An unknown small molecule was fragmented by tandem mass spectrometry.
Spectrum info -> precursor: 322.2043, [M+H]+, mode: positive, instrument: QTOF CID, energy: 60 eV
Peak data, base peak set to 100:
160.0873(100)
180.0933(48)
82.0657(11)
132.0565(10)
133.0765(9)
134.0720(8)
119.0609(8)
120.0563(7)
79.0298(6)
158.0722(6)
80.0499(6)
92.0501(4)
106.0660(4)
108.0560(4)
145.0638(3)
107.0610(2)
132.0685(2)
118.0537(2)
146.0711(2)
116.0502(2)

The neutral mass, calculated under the [M+H]+ assumption, is 322.2043 - 1.0073 = 321.1970 Da.
formula_candidates=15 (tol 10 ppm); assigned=C16H24FN5O; error=+1.7 ppm; rdbe=7
Interpreting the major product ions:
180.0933 C9H11FN3+, loss of C7H14N2O
160.0873 C9H10N3+, loss of C7H15FN2O
133.0765 C8H9N2+, loss of C8H16FN3O
119.0609 C7H7N2+, loss of C9H18FN3O
108.0560 C5H6N3+, loss of C11H19FN2O
82.0657 C5H8N+, loss of C11H17FN4O
80.0499 C5H6N+, loss of C11H19FN4O
Which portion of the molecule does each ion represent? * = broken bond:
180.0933 *CC1CC(F)CN1c1ccncn1
160.0873 *CC1CC(*)CN1c1ccncn1
108.0560 *CN(*)c1ccncn1
This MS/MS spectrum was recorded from N(C)(CC(=O)NCC1CC1)CC1CC(F)CN1c1ccncn1, which has the formula C16H24FN5O.
